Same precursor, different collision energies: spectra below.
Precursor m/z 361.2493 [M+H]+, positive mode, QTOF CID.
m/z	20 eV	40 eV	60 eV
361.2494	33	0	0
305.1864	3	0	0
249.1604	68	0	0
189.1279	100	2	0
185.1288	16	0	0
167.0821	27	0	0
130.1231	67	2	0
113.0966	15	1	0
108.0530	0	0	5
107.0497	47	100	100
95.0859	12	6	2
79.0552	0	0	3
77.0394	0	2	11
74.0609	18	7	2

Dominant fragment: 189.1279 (C13H17O+) at low energy, 107.0497 (C7H7O+) at high energy.
FRAGMENTS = 249.1604 C14H21N2O2+, 189.1279 C13H17O+, 185.1288 C9H17N2O2+, 167.0821 C8H11N2O2+, 130.1231 C7H16NO+, 113.0966 C7H13O+, 107.0497 C7H7O+, 95.0859 C7H11+
FORMULA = C21H32N2O3
SMILES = CC1(C)CC(NC(=O)NCc2ccc(OC3CCCCC3)cc2)CCO1
